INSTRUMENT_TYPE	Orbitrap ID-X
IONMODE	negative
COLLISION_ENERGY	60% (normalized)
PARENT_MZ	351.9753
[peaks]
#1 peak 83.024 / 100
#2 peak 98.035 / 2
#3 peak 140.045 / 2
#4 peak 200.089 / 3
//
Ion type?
[M+Cl]-
Formula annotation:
C11H12ClN3O2S2
Determine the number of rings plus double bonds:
7
Elucidated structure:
CC(=O)NC1=NN(C(C)=O)C(C)(c2ccc(Cl)s2)S1
